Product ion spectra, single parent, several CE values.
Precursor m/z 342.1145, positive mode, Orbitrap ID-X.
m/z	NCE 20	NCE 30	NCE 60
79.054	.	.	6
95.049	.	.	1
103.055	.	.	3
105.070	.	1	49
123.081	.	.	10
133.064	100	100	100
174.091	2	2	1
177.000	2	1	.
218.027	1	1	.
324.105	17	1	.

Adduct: [M+H]+
Fragments: 324.105 C19H18NO2S+, 133.064 C9H9O+, 105.070 C8H9+
Formula: C19H19NO3S
Smiles: Cc1ccc(C(=O)NCC(O)c2cc(-c3ccco3)cs2)c(C)c1
